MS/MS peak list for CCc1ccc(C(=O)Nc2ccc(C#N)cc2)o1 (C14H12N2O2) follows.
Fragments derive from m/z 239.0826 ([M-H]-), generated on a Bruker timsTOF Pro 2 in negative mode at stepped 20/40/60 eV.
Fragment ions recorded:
Ion m/z	Rel. Int.
239.083	1.00
143.025	0.56
95.051	0.29
117.046	0.25
121.030	0.04
115.030	0.03
CCS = 158.8
